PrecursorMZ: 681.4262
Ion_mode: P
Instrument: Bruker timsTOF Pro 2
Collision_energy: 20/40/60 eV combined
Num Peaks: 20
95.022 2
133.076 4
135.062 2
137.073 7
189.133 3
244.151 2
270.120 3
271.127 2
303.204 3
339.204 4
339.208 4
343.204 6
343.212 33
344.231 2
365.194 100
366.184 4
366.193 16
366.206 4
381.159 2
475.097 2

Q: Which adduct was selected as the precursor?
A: [2M+H]+
Q: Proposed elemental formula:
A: C16H28N4O4
Q: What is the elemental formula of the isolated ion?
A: C32H57N8O8+
Q: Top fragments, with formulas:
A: 133.076 C8H9N2+
Q: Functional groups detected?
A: ester, amide, tertiary amine, urea, piperidine
Q: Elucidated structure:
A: CCOC(=O)C(C)NC(=O)C(C)NC(=O)N1CCN2CCC1CC2
